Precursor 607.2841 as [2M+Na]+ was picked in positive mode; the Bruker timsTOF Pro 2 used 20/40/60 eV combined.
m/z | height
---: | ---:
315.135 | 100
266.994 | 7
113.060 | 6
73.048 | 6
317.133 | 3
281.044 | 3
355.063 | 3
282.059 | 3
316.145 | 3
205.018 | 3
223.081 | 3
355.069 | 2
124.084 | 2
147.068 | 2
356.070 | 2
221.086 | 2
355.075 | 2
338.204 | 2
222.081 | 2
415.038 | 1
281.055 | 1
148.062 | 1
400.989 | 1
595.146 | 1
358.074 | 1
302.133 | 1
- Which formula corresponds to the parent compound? C13H20N6S
- Which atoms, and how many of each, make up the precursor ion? C26H40N12NaS2+
- Report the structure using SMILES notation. CC(C)c1nsc(NCCc2nnc3n2CCCC3)n1
